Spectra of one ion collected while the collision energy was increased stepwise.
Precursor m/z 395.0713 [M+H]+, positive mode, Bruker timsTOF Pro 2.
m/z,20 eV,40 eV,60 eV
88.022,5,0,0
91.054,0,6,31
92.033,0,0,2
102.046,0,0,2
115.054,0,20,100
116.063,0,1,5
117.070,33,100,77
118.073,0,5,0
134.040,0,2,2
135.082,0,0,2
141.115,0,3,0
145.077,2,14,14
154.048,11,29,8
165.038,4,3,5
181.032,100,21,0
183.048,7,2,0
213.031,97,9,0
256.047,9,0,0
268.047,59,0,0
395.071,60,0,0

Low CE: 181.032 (C9H9O2S+) most intense. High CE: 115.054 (C9H7+) most intense.
{"fragments": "268.047 C12H14NO2S2+; 213.031 C6H8F3N2OS+; 181.032 C9H9O2S+; 154.048 C5H7F3NO+; 117.070 C9H9+; 115.054 C9H7+; 91.054 C7H7+", "formula": "C15H17F3N2O3S2", "smiles": "O=C(NCC(F)(F)F)C1CSCN1S(=O)(=O)c1ccc2c(c1)CCC2"}
